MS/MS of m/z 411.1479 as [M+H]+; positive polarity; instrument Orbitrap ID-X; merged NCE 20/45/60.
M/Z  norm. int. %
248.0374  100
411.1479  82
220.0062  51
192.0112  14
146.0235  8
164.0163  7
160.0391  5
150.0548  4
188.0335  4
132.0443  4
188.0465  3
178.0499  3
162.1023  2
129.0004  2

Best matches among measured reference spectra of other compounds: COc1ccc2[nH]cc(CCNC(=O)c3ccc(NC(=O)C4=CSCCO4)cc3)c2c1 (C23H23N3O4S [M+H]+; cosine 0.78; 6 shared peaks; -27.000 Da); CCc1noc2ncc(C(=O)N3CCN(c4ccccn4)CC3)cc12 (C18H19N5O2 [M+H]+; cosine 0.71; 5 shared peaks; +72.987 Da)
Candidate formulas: C22H15FN8 (+0.6 ppm), C21H22N4O3S (-1.6 ppm), C14H24F5N2O4P (+3.0 ppm), C21H20ClFN6 (-3.8 ppm); 91 CHNOPSFCl formulas within 5 ppm
Molecular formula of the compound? C21H22N4O3S
Which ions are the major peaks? 248.0374 C12H10NO3S+, 220.0062 C10H6NO3S+, 192.0112 C9H6NO2S+, 188.0335 C10H6NO3+, 164.0163 C8H6NOS+, 160.0391 C9H6NO2+, 150.0548 C8H8NO2+, 146.0235 C8H4NO2+
From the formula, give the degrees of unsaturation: 13
Predicted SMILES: O=C(Nc1cccc(C(=O)N2CCN(c3ccccn3)CC2)c1)C1=CSCCO1
Proposed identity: N-{3-[4-(PYRIDIN-2-YL)PIPERAZINE-1-CARBONYL]PHENYL}-5,6-DIHYDRO-1,4-OXATHIINE-2-CARBOXAMIDE
